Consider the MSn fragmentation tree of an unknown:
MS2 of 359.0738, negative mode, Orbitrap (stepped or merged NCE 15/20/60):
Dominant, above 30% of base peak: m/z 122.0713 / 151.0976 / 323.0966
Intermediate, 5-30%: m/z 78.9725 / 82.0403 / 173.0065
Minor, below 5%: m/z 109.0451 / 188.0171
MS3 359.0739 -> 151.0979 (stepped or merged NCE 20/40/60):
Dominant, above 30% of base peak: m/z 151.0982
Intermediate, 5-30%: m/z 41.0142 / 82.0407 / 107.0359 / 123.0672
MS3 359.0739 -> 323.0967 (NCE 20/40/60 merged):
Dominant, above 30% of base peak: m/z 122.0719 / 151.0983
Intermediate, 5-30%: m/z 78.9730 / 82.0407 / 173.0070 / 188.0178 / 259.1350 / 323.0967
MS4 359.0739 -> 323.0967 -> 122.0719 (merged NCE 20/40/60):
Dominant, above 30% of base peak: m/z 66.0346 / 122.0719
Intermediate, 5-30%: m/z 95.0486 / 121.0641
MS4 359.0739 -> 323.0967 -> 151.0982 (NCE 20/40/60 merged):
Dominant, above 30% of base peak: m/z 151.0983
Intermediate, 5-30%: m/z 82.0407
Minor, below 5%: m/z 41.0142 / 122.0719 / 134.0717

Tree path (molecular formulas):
C14H17ClFN4O2S- -(C7H6ClFO2S)-> C7H11N4-
C14H17ClFN4O2S- -(ClH)-> C14H16FN4O2S- -(C8H8FNO2S)-> C6H8N3-
C14H17ClFN4O2S- -(ClH)-> C14H16FN4O2S- -(C7H5FO2S)-> C7H11N4-
{"adduct": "[M+Cl]-", "formula": "C14H17FN4O2S", "smiles": "Cc1nc(C2CCCN2S(=O)(=O)Cc2cccc(F)c2)n[nH]1", "name": "3-{1-[(3-FLUOROPHENYL)METHANESULFONYL]PYRROLIDIN-2-YL}-5-METHYL-4H-1,2,4-TRIAZOLE"}
